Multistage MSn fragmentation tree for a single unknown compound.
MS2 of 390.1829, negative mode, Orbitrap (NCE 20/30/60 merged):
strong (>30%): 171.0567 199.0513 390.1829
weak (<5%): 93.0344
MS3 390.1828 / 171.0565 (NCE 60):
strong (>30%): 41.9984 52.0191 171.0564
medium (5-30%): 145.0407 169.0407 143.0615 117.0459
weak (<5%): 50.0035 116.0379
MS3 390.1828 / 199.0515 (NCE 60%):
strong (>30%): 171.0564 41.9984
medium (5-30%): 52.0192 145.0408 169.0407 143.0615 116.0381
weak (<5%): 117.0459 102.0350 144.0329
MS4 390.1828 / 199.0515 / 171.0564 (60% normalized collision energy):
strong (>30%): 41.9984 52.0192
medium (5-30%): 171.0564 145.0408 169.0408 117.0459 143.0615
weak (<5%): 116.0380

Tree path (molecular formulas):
C23H24N3O3-, minus C13H17NO2 gives C10H7N2O-
C23H24N3O3-, minus C12H17NO gives C11H7N2O2-, minus CO gives C10H7N2O-
- So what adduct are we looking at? [M-H]-
- What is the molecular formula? C23H25N3O3
- Can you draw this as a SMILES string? O=C(CCc1nc2ccccc2c(=O)[nH]1)N1CCC(COc2ccccc2)CC1
